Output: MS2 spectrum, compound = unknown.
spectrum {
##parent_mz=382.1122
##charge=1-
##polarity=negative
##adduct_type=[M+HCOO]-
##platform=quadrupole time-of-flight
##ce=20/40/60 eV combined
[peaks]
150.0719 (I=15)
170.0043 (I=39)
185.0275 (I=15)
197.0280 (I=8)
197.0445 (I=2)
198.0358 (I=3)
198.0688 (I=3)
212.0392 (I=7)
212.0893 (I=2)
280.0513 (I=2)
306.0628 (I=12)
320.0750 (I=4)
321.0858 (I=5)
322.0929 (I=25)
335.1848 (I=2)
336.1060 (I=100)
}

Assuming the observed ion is [M+HCOO]-, M is 382.1122 - 44.9982 = 337.1140 Da.
Taking C17H20FNO3S from the 62 candidates at 10 ppm (-2.4 ppm error, RDBE 8).
My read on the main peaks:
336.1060 C17H19FNO3S-, loss of formic acid from the adduct (CH2O2)
322.0929 C16H17FNO3S-, loss of C2H4O2
306.0628 C15H13FNO3S-, loss of C3H8O2
185.0275 C8H9O3S-, loss of C10H12FNO2
150.0719 C9H9FN-, loss of C9H12O5S
Which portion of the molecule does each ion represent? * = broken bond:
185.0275 *c1ccc(S(C)(=O)=O)c(OC)c1
150.0719 *C(C)Nc1ccc(C)c(F)c1
The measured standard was 3-fluoro-N-[1-(4-methanesulfonyl-3-methoxyphenyl)ethyl]-4-methylaniline (C17H20FNO3S), SMILES COc1cc(C(C)Nc2ccc(C)c(F)c2)ccc1S(C)(=O)=O.
